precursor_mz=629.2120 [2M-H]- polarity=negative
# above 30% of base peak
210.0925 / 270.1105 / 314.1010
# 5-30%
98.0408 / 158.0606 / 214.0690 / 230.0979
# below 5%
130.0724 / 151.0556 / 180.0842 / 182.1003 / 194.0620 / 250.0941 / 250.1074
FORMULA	C15H16F3NO3
FRAGMENTS	314.1010 C15H15F3NO3-; 210.0925 C14H12NO-; 158.0606 C10H8NO-
SMILES	CCc1ccccc1C(=O)N1CCC(C(=O)O)(C(F)(F)F)C1
INSTRUMENT	Bruker timsTOF Pro 2
COLLISION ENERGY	stepped 20/40/60 eV
CCS	234.7
